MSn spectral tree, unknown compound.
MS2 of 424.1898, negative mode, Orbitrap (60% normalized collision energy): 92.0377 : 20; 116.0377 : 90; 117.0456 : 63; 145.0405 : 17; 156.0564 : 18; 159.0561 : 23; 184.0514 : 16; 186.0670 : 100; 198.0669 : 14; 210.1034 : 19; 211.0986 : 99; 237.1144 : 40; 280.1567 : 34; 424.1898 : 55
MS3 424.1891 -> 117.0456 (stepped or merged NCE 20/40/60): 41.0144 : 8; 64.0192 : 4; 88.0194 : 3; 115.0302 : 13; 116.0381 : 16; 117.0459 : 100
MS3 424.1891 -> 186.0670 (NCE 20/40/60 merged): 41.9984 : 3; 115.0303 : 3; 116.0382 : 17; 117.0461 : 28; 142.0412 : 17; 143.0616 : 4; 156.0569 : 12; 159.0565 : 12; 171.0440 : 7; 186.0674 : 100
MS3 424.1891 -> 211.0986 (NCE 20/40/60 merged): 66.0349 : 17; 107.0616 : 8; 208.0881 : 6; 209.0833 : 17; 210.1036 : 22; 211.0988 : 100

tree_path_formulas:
C24H22N7O- -(C17H17N5O)-> C7H5N2-
C24H22N7O- -(C14H14N4)-> C10H8N3O-
C24H22N7O- -(C12H11N3O)-> C12H11N4-
adduct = [M-H]-
formula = C24H23N7O
smiles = n1c(-c2ccccn2)nc(N2CCN(C(=O)c3ccc4nc[nH]c4c3)CC2)c2c1CCC2
